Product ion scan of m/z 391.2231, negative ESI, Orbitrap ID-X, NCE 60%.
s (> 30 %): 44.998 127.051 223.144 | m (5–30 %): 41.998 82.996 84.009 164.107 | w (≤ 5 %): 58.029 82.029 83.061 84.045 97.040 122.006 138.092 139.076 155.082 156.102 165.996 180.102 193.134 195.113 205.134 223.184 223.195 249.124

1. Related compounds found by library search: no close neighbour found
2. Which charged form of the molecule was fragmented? [M+HCOO]-
3. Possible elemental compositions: C14H31N6O2P (+0.8 ppm), C18H32F2N2S (-1.5 ppm), C20H30N2O3 (-2.2 ppm), C13H30N8OS (-4.1 ppm); 10 CHNOPSFCl formulas within 5 ppm
4. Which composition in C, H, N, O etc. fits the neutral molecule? C20H30N2O3
5. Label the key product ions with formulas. 223.144 C12H19N2O2-, 164.107 C10H14NO-, 127.051 C5H7N2O2-, 84.009 C3H2NO2-, 41.998 CNO-
6. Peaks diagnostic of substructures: 41.998 = cyanate
7. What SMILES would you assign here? O=C(NC1COCC1NC(=O)C1CCC=CCC1)C1CCC=CCC1
